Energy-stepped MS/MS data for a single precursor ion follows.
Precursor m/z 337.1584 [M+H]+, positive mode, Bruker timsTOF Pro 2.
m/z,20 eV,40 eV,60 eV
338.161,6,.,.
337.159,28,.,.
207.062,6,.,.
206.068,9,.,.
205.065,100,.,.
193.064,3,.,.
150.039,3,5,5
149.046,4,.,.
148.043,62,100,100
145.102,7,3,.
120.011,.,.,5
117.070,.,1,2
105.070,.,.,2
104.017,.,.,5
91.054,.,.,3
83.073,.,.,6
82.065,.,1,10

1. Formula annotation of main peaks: 148.043 C5H10NO2S+, 82.065 C5H8N+
2. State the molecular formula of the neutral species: C17H24N2O3S
3. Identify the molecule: 4-[2-(3,3-dimethyl-2-phenylazetidin-1-yl)-2-oxoethyl]-1lambda6-thiomorpholine-1,1-dione
4. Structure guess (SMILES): CC1(C)CN(C(=O)CN2CCS(=O)(=O)CC2)C1c1ccccc1
